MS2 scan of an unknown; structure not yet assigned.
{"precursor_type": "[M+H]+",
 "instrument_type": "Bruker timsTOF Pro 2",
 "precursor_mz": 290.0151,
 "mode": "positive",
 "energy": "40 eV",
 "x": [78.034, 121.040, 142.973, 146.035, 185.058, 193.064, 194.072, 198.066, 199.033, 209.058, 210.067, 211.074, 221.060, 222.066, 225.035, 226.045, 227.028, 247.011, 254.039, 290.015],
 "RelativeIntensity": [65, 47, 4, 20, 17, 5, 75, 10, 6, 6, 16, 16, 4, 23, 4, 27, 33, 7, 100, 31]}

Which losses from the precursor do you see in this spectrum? ClH (hydrogen chloride) to 254.039. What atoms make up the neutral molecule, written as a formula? C13H8ClN3OS. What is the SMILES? c1(C=Cc2ccc(Cl)s2)nc2cnccc2c(=O)[nH]1.
